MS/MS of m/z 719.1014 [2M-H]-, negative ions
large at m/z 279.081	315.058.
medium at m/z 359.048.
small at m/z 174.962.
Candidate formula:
C14H17ClN2O5S
Fragment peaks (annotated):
279.081 C13H15N2O3S-, 174.962 C6H4ClO2S-
Best-matching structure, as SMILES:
O=C(O)c1ccc(S(=O)(=O)NCC(=O)N2CCCCC2)cc1Cl
Instrument:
Bruker timsTOF Pro 2
Energy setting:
40 eV
Collision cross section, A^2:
244.3
